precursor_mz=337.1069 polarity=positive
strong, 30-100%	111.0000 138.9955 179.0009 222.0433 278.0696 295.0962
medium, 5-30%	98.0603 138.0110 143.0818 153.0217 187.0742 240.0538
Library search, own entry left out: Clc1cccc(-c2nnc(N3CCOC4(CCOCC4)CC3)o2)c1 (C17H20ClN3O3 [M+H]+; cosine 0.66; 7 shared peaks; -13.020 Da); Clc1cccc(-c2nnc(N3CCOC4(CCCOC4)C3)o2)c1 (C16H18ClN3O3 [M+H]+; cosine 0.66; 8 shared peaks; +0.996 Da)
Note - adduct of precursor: [M+H]+
Top-ranked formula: C15H17ClN4O3
Fragment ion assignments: 295.0962 C13H16ClN4O2+; 278.0696 C13H13ClN3O2+; 222.0433 C10H9ClN3O+; 179.0009 C8H4ClN2O+; 111.0000 C6H4Cl+
What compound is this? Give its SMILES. CC(=O)NCC1CN(c2nnc(-c3cccc(Cl)c3)o2)CCO1
Which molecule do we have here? N-({4-[5-(3-chlorophenyl)-1,3,4-oxadiazol-2-yl]morpholin-2-yl}methyl)acetamide
Instrument: Bruker timsTOF Pro 2
Which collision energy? 40 eV
CCS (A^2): 179.2
